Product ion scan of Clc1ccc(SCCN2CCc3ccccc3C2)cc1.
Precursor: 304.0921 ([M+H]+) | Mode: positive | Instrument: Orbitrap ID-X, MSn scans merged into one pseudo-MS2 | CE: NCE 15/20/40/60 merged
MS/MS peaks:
+++, over 30%: [108.0027 / 142.9715 / 171.0029 / 304.0925]
++, 5 to 30%: [68.9792 / 72.9839 / 81.9871 / 91.0541 / 98.9995 / 135.0262 / 136.0340]
+, up to 5%: [65.0385]
